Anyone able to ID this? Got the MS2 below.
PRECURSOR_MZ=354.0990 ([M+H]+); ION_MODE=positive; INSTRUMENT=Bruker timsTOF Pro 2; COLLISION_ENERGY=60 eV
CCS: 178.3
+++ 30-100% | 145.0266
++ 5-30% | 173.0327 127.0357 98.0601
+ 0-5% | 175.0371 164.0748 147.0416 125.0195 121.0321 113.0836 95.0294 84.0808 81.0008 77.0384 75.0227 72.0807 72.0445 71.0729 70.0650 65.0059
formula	C14H18F3NO4S
smiles	CN(C(=O)COc1ccc(C(F)(F)F)cc1)C(C)CS(C)(=O)=O
